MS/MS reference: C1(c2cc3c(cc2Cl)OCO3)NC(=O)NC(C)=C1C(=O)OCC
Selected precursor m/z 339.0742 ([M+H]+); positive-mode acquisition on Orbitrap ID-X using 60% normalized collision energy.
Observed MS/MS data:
strong (>30%): 186.0549 [C11H8NO2+] 215.0341 [C12H7O4+]
medium (5-30%): 214.0499 [C12H8NO3+] 187.0390 156.0440 128.0492 233.0004 [C12H6ClO3+] 187.0625
